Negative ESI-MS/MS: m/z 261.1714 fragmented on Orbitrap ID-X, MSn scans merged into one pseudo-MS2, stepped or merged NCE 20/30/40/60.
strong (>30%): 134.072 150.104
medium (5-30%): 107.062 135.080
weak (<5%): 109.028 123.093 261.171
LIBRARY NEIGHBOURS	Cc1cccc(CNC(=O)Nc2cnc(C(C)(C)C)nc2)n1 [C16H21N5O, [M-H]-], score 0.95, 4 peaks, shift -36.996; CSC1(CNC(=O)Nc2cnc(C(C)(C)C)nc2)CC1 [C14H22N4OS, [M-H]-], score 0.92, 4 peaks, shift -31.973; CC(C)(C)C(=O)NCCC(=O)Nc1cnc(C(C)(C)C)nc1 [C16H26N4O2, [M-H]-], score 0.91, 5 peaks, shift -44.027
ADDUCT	[M-H]-
CANDIDATE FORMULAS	C14H30S2 (-0.8 ppm), C13H26O5 (+2.5 ppm), C14H22N4O (-2.6 ppm), C7H19FN10 (+3.3 ppm)
FORMULA	C14H22N4O
SMILES	C1(NC(=O)Nc2cnc(C(C)(C)C)nc2)CC(C)C1
